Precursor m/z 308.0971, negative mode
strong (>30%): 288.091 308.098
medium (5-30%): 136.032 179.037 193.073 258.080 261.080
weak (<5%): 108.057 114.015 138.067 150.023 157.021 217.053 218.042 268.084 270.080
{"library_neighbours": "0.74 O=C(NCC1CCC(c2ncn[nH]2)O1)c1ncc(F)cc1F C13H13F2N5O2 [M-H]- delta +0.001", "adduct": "[M-H]-", "neutral_mass": "309.1037", "candidate_formulas": "C8H16F5N5S (-0.9 ppm), C7H19Cl2F2N7 (-1.1 ppm), C13H13F2N5O2 (+2.1 ppm), C11H18F2N3O3P (-3.3 ppm), C15H20ClN3S (-7.3 ppm); 41 CHNOPSFCl formulas within 10 ppm", "formula": "C13H13F2N5O2", "precursor_ion": "C13H12F2N5O2-", "fragments": "288.091 C13H11FN5O2-, 261.080 C12H10FN4O2-, 193.073 C8H9N4O2-", "smiles": "O=C(NCC1CCOC1c1ncn[nH]1)c1ncc(F)cc1F", "name": "3,5-difluoro-N-{[(2S,3S)-2-(1H-1,2,4-triazol-5-yl)oxolan-3-yl]methyl}pyridine-2-carboxamide", "instrument": "Bruker timsTOF Pro 2", "collision_energy": "20 eV", "ccs": "167.8"}
